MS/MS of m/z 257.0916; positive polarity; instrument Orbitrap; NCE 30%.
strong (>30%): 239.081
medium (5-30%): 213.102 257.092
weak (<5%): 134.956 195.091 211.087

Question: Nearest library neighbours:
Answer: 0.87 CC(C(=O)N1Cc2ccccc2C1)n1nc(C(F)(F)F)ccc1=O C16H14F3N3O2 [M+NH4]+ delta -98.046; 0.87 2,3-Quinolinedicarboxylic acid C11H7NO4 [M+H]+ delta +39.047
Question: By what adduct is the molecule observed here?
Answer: [M+H]+
Question: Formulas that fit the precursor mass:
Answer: C9H13ClN6O (+1.5 ppm), C14H12N2O3 (-1.8 ppm), C6H14ClFN6O2 (-3.0 ppm), C7H9FN8O2 (+4.2 ppm); 12 CHNOPSFCl formulas within 5 ppm
Question: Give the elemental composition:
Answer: C14H12N2O3
Question: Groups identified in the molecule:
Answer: carboxylic acid, amide, benzene ring, pyridine
Question: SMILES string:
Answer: c1(C(=O)Nc2c(C)cccc2C(=O)O)ccncc1
